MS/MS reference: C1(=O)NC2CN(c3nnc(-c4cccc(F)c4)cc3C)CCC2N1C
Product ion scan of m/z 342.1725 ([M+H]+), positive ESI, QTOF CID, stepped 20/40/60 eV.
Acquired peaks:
(91.0542,6)
(174.1283,22)
(187.0672,6)
(189.0827,7)
(204.0934,5)
(216.0938,13)
(240.0942,9)
(244.1246,4)
(268.1249,24)
(311.1303,6)
(342.1732,100)
CCS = 179.3
